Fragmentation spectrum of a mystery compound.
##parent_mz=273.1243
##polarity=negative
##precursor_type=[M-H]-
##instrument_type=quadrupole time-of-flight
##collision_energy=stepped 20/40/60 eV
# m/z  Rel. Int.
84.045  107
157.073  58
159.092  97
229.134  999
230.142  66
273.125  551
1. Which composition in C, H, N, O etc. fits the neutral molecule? C15H18N2O3
2. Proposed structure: O=C(O)C1CC1C(=O)Nc1ccccc1N1CCCC1
